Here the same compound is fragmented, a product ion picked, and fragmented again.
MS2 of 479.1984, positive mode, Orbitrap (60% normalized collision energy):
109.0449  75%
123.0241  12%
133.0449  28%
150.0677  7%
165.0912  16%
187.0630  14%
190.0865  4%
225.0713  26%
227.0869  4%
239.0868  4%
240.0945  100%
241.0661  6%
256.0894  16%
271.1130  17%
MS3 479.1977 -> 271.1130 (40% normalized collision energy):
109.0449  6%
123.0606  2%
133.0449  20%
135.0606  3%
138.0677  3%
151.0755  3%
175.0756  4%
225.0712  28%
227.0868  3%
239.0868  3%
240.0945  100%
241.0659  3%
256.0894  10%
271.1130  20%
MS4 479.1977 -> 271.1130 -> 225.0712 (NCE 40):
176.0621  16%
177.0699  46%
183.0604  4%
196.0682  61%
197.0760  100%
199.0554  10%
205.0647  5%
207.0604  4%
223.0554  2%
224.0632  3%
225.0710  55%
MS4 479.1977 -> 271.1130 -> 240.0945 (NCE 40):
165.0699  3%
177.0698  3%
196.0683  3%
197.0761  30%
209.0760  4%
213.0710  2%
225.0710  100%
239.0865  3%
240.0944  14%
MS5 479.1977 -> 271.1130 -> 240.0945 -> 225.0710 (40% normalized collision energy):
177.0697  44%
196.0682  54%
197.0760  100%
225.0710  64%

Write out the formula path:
C27H28FN2O5+ -(C10H12N2O3)-> C17H16FO2+ -(C2H6O)-> C15H10FO+
C27H28FN2O5+ -(C10H12N2O3)-> C17H16FO2+ -(CH3O)-> C16H13FO+ -(CH3)-> C15H10FO+
Which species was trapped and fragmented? [M+H]+
MolecularFormula: C27H27FN2O5
Top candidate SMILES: COc1cc2c(cc1OC)C(c1ccc(F)cc1)N(C(=O)NC(Cc1ccccc1)C(=O)O)CC2
